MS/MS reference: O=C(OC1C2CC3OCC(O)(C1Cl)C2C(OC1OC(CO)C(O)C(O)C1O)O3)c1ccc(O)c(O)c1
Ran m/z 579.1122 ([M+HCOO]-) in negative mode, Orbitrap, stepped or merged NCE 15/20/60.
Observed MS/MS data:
| m/z | height % | label |
| --- | --- | --- |
| 109.0291 | 77 | C6H5O2- |
| 153.0189 | 100 | C7H5O4- |
| 533.1055 | 62 | C22H26ClO13- |
